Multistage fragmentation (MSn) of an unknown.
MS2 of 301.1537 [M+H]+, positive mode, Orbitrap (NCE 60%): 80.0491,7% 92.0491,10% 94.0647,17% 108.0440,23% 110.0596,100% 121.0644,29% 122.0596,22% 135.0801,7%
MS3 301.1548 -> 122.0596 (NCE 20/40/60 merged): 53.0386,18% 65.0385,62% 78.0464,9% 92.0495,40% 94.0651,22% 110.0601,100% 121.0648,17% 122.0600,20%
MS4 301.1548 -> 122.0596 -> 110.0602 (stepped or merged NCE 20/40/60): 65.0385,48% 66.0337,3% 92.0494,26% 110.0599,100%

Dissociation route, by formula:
C17H21N2O3+ -(C10H13NO2)-> C7H8NO+ -(C)-> C6H8NO+
{"formula": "C17H20N2O3", "smiles": "COc1ccc(CCC(=O)NCc2cccnc2OC)cc1"}
